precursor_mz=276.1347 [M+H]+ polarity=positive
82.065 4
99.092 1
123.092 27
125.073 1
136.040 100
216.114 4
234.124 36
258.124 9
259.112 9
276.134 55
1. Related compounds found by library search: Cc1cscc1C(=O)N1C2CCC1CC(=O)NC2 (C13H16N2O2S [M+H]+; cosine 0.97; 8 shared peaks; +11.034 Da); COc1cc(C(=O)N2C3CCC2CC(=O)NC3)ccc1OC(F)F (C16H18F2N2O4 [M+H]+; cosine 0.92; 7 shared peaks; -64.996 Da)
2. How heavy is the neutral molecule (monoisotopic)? 275.1270
3. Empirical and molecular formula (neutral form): C14H17N3O3
4. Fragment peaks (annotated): 258.124 C14H16N3O2+; 234.124 C12H16N3O2+; 216.114 C12H14N3O+; 136.040 C7H6NO2+; 123.092 C7H11N2+
5. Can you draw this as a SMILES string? COc1ccc(C(=O)N2C3CCC2CC(=O)NC3)cn1
6. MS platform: Bruker timsTOF Pro 2
7. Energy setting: 20 eV
8. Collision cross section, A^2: 163.0
